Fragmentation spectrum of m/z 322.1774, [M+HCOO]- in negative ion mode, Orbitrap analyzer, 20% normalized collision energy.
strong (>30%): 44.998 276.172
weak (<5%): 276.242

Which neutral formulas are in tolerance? C15H23N3O2 (+0.6 ppm), C12H24FN3O3 (-3.5 ppm), C10H24ClN7 (+3.7 ppm); 4 CHNOPSFCl formulas within 5 ppm. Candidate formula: C15H23N3O2. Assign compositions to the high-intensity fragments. 276.172 C15H22N3O2-. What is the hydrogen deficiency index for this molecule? 6. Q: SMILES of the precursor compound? CC(C(=O)NCc1cccc(O)c1)N1CCN(C)CC1.
